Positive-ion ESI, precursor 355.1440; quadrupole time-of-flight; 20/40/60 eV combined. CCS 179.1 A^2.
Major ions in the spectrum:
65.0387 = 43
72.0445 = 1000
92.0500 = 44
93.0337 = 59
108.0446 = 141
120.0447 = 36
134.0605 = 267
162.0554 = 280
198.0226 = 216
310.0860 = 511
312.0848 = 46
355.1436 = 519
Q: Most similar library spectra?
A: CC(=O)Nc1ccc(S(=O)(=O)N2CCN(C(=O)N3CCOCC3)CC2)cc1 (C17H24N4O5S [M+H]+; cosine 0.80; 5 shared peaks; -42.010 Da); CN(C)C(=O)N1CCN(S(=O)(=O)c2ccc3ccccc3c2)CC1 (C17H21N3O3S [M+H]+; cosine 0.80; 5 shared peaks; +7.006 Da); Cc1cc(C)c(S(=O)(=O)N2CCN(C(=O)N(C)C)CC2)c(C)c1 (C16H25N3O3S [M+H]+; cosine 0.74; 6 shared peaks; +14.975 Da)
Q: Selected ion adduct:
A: [M+H]+
Q: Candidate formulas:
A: C15H19F5N2O2 (+0.2 ppm), C14H20FN6O2P (-0.6 ppm), C15H22N4O4S (+1.5 ppm), C18H24FO4P (-8.2 ppm), C10H20F2N8O2S (-8.7 ppm); 76 CHNOPSFCl formulas within 10 ppm
Q: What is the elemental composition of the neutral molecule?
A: C15H22N4O4S
Q: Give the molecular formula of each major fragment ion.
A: 310.0860 C13H16N3O4S+; 198.0226 C8H8NO3S+; 134.0605 C8H8NO+; 108.0446 C6H6NO+; 72.0445 C3H6NO+
Q: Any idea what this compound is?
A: 4-(4-acetamidobenzenesulfonyl)-N,N-dimethylpiperazine-1-carboxamide
Q: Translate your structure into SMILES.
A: CC(=O)Nc1ccc(S(=O)(=O)N2CCN(C(=O)N(C)C)CC2)cc1
